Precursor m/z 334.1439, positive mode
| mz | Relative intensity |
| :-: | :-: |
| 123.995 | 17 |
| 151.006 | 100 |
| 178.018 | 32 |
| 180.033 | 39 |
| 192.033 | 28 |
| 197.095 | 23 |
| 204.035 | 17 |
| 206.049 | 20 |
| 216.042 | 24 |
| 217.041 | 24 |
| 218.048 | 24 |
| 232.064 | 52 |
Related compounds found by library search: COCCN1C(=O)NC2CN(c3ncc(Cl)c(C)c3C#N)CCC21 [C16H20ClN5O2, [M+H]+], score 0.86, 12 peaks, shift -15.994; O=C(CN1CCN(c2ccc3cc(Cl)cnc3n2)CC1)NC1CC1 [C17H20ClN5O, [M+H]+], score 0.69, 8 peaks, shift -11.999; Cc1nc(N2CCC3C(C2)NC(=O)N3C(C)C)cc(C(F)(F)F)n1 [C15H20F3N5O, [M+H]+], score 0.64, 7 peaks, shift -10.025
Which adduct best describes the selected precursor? [M+H]+
Q: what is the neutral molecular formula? C16H20ClN5O
Propose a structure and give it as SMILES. Cc1c(Cl)cnc(N2CCC3C(C2)NC(=O)N3C(C)C)c1C#N
Instrument: Bruker timsTOF Pro 2
CE: 60 eV
Collision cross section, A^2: 172.7
